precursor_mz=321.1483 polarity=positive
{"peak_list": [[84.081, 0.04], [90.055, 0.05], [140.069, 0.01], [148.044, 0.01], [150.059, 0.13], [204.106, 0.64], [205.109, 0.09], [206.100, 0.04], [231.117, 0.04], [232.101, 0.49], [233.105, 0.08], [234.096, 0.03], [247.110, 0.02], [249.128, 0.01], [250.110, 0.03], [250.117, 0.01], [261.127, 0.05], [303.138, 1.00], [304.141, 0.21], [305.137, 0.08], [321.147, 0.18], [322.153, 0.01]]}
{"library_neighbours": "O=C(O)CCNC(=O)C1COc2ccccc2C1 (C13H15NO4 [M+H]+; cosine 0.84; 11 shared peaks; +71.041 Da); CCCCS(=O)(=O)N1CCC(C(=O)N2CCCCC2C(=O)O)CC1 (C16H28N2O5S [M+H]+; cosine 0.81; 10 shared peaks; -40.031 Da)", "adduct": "[M+H]+", "formula": "C13H24N2O5S", "neutral_losses": "H2O (water) to 303.138", "groups": "carboxylic acid; amide; sulfonamide; piperidine", "smiles": "CCCCS(=O)(=O)N1CCC(C(=O)NCCC(=O)O)CC1", "name": "3-{[1-(butane-1-sulfonyl)piperidin-4-yl]formamido}propanoic acid", "instrument": "Bruker timsTOF Pro 2", "collision_energy": "20 eV", "ccs": "169.1"}
